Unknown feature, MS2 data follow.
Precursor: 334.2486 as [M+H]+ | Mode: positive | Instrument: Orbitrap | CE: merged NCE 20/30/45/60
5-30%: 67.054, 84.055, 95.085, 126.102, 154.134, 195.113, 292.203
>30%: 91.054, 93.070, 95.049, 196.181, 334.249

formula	C19H31N3O2
groups	amide; pyrazole
smiles	CC(C)CCn1ncc(NC(=O)C2CC23CCOCC3)c1C(C)C
